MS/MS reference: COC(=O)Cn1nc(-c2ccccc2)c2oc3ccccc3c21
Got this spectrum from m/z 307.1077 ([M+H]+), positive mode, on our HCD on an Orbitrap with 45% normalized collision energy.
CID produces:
{91.054=3  104.049=3  116.049=4  118.065=3  144.044=5  148.052=15  176.070=3  191.085=7  220.076=5  246.079=3  247.086=100  307.108=3}
